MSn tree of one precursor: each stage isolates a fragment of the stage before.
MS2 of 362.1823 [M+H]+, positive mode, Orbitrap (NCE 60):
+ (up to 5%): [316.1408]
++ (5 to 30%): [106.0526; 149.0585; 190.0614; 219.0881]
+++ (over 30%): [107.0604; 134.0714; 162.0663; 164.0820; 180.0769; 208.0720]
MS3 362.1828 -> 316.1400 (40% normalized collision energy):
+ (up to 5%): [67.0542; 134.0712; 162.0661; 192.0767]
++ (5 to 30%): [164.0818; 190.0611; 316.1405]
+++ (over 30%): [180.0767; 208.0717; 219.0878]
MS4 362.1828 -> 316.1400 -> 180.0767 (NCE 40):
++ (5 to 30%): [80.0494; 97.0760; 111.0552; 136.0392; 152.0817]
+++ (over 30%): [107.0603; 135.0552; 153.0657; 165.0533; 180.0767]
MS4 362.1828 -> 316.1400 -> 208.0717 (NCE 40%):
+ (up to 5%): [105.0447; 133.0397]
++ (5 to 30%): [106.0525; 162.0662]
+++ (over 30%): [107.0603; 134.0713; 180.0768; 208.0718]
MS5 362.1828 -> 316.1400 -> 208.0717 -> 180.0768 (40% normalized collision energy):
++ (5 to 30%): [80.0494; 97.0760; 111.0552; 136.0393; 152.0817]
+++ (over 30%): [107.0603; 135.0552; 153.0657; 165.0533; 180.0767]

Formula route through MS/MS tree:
C17H24N5O4+ -(C2H6O)-> C15H18N5O3+
Question: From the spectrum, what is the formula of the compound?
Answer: C17H23N5O4
Question: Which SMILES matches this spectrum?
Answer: O=C(c1cc(C)nc2c1c(=O)[nH]n2C)N1CCC(NC(=O)OCC)CC1
